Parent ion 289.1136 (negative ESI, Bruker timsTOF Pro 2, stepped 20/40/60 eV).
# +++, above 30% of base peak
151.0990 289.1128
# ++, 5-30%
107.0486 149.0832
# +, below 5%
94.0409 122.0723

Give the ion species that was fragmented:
[M-H]-
Formula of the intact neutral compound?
C14H18N4OS
Which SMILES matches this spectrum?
O=C(CCc1cccs1)N1CCC(c2nnc[nH]2)CC1
